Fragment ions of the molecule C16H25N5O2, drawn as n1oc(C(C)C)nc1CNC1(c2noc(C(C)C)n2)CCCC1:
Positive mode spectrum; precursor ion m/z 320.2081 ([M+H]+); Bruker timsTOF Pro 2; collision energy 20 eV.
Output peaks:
m/z	320.208	302.198	208.145	179.118	142.098	138.103	121.076	109.076	96.081
Intensity	3	2	100	11	7	15	4	4	5
label	C16H26N5O2+	C16H24N5O+	C11H18N3O+	C10H15N2O+	C6H12N3O+	C7H12N3+	C7H9N2+	C6H9N2+	C6H10N+
CCS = 183.7
